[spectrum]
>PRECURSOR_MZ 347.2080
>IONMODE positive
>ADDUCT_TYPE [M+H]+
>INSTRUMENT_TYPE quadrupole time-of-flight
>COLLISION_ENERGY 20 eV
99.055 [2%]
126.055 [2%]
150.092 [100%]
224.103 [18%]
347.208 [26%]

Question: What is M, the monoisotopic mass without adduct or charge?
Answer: 346.2005
Question: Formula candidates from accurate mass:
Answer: C9H28FN8O3P (+0.4 ppm), C18H26N4O3 (+0.7 ppm), C11H23FN10O2 (+5.1 ppm); 28 CHNOPSFCl formulas within 10 ppm
Question: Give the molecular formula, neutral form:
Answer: C18H26N4O3
Question: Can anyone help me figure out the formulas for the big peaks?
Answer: 224.103 C10H14N3O3+, 150.092 C9H12NO+
Question: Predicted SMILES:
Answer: CCn1c(C)cc(C(=O)N(C)C2COCC2Oc2cnn(C)c2)c1C
